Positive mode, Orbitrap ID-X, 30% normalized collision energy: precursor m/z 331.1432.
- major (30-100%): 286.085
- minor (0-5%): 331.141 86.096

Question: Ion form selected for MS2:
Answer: [M+H]+
Question: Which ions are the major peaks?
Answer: 286.085 C14H13ClN5+
Question: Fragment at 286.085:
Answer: C14H13ClN5+
Question: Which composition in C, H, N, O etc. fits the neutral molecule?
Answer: C16H19ClN6
Question: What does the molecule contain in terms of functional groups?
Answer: tertiary amine; benzene ring; pyrazole; pyrimidine; aryl chloride
Question: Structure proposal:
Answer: CN(C)CCCNc1ncnc2c1cnn2-c1ccc(Cl)cc1
